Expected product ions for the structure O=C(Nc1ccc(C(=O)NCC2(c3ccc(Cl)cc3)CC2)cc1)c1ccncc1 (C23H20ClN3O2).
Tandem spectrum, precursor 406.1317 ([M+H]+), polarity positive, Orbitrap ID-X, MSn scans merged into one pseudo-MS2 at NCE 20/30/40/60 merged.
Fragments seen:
strong (>30%): 225.0659 [C13H9N2O2+] 121.0283 106.0287 [C6H4NO+] 78.0337 [C5H4N+] 65.0385 51.0229 [C4H3+]
medium (5-30%): 121.0395 [C6H5N2O+] 111.0440 50.0151 [C4H2+]
weak (<5%): 105.0447 [C6H5N2+] 96.0443 [C5H6NO+] 93.0335
